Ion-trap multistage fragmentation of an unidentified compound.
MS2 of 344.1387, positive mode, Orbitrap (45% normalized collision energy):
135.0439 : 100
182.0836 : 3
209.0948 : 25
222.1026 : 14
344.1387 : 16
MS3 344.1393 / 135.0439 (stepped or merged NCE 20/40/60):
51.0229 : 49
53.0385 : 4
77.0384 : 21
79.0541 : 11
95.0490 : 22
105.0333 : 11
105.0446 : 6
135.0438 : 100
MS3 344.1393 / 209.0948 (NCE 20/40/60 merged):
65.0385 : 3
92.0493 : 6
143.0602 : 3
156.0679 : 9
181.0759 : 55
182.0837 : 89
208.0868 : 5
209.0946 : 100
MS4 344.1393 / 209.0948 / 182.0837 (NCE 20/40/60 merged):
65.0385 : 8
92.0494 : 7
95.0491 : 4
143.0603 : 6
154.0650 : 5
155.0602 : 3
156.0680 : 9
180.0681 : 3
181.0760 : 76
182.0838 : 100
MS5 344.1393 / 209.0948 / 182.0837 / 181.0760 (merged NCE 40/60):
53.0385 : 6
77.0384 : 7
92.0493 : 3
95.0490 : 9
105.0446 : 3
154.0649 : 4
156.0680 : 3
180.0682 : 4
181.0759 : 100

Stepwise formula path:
C21H18N3O2+, minus C13H11N3 gives C8H7O2+
C21H18N3O2+, minus C8H7O2 gives C13H11N3+, minus CHN gives C12H10N2+, minus H gives C12H9N2+
ADDUCT	[M+H]+
FORMULA	C21H17N3O2
SMILES	c1cc(NCc2ccc3c(c2)OCO3)cc(-c2nc3ccccc3[nH]2)c1
NAME	3-(1H-benzimidazol-2-yl)-N-(1,3-benzodioxol-5-ylmethyl)aniline
